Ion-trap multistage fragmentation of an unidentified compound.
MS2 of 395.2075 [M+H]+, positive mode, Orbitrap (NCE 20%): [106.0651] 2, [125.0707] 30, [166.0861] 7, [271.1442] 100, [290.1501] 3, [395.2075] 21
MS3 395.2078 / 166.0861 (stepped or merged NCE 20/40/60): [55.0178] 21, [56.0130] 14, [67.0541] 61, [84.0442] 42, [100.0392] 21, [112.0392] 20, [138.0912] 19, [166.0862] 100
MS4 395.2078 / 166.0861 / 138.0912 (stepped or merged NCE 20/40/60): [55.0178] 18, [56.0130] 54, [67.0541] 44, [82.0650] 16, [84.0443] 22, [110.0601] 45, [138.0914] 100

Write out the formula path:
C22H27N4O3+, minus C13H15N3O gives C9H12NO2+, minus CO gives C8H12NO+
Suggest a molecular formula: C22H26N4O3
Deduced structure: CCc1cnc(OC2CCN(C(=O)C3CC(=O)N(c4ccccc4)C3)CC2)nc1
